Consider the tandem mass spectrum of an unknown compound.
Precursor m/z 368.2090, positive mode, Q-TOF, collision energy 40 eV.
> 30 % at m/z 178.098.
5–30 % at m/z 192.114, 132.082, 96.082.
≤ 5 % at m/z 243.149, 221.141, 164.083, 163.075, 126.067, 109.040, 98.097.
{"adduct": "[M+H]+", "fragments": "192.114 C10H14N3O+; 178.098 C9H12N3O+; 132.082 C9H10N+; 96.082 C6H10N+", "formula": "C20H25N5O2", "groups": "amide, methoxy, tertiary amine, aniline nitrogen, benzene ring, piperidine, pyrimidine", "smiles": "COc1ccnc(NC2CCN(CC(=O)N3CCc4ccccc43)CC2)n1"}
